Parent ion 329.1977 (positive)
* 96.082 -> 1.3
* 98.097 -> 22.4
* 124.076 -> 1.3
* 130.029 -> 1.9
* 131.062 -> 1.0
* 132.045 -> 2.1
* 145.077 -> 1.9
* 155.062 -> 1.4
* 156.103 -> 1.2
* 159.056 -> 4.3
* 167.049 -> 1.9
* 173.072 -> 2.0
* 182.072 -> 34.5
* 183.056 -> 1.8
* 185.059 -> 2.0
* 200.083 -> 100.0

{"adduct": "[M+H]+", "candidate_formulas": "C18H24N4O2 (+1.5 ppm), C10H29ClN8S (-6.1 ppm), C11H21FN10O (+6.2 ppm), C11H29FN6S2 (+7.6 ppm), C14H20N10 (+9.7 ppm); 30 CHNOPSFCl formulas within 10 ppm", "formula": "C18H24N4O2", "smiles": "COC1(C)CCCN(C(=O)Nc2cn(C)nc2-c2ccccc2)C1", "instrument": "Bruker timsTOF Pro 2", "collision_energy": "40 eV", "ccs": "178.9"}
